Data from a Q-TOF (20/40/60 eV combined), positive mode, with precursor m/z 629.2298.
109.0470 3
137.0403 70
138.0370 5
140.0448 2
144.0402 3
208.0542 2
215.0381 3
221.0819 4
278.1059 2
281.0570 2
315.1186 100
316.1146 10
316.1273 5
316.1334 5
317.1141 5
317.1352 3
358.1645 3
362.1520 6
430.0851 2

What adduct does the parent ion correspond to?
[2M+H]+
What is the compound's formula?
C14H19FN2O3S
Annotation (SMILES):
Cc1ccc(F)c(C(=O)N2CCN(S(C)(=O)=O)C(C)C2)c1
